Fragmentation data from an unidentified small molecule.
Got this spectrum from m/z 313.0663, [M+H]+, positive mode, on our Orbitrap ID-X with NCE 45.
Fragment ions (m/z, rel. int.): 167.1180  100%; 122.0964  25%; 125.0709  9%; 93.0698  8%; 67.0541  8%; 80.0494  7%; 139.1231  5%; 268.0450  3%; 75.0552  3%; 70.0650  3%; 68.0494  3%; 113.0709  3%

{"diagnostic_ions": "70.0650 = pyrrolinium (proline/pyrrolidine immonium)", "formula": "C12H17BrN4O", "rdbe": "6", "smiles": "C1CC2CC(n3cc(Br)cn3)CC1N2CC(N)=O"}
